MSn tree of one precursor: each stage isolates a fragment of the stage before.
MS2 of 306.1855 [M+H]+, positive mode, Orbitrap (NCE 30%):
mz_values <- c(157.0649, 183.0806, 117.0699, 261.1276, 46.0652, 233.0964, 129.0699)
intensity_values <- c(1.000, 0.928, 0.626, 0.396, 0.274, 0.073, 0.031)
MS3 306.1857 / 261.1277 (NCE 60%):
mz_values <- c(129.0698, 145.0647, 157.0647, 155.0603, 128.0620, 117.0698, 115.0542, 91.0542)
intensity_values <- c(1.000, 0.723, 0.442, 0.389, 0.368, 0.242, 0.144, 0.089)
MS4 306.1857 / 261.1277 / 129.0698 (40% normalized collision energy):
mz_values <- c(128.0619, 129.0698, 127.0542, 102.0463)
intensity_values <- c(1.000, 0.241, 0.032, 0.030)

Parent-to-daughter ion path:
C21H24NO+, minus C2H7N gives C19H17O+, minus C9H8O gives C10H9+
1. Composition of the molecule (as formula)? C21H23NO
2. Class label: Benzenoids > Naphthalenes
3. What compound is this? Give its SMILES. CN(C)C(CCOc1cccc2ccccc12)c1ccccc1
4. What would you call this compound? Dapoxetine
